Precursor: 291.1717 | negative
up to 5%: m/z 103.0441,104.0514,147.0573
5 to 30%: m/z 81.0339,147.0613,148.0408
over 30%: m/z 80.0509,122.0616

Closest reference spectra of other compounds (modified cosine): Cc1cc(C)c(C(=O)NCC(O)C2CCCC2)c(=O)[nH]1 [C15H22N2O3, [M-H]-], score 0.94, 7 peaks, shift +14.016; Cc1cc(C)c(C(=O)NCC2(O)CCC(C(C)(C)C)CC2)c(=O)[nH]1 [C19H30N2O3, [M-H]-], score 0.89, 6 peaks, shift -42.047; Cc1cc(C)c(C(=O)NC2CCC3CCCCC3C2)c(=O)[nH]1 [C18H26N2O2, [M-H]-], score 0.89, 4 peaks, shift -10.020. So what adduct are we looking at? [M-H]-. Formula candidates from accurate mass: C16H24N2O3 (+1.0 ppm), C9H24N8OS (-1.4 ppm), C10H25N6O2P (+4.5 ppm), C14H29O4P (-4.7 ppm); 13 CHNOPSFCl formulas within 10 ppm. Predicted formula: C16H24N2O3. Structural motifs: amide; pyridine. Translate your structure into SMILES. Cc1cc(C)c(C(=O)NC(C)CCC2CCCO2)c(=O)[nH]1. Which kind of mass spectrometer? Bruker timsTOF Pro 2. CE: 60 eV. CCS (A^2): 175.4.
